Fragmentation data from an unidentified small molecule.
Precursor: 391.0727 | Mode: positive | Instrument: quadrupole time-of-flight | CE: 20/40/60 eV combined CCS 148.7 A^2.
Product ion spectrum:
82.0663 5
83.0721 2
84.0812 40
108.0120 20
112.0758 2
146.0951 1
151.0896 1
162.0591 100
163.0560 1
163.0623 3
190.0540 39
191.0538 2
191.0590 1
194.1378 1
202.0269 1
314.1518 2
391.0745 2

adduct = [M+H]+
neutral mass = 390.0652
precursor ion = C15H20ClN2O6S+
fragments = 190.0540 C7H12NO3S+; 162.0591 C6H12NO2S+; 108.0120 C2H6NO2S+; 84.0812 C5H10N+; 82.0663 C5H8N+
diagnostic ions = 84.0812 = tetrahydropyridinium (piperidine type)
formula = C15H19ClN2O6S
rdbe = 7
groups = carboxylic acid; amide; sulfonamide; benzene ring; piperidine; aryl chloride
smiles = CS(=O)(=O)N1CCC(C(=O)Nc2ccc(OCC(=O)O)c(Cl)c2)CC1
name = 2-[2-chloro-4-(1-methanesulfonylpiperidine-4-amido)phenoxy]acetic acid
